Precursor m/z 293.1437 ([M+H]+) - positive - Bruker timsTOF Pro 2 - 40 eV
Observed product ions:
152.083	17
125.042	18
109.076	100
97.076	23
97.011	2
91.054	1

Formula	C14H20N4OS
Smiles	Cc1cc(CNC(=O)NCc2cnn(C)c2C)c(C)s1
